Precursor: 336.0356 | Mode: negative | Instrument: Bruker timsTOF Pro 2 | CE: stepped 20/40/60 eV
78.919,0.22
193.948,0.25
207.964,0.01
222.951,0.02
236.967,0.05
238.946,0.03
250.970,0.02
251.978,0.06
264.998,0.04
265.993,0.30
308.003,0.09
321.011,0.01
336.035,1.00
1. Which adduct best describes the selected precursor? [M-H]-
2. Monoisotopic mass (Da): 337.0426
3. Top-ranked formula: C14H16BrN3O2
4. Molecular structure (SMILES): CN(CC1(O)CCC1)C(=O)c1cc(Br)cc2[nH]cnc12
5. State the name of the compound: 6-bromo-N-[(1-hydroxycyclobutyl)methyl]-N-methyl-1H-1,3-benzodiazole-4-carboxamide
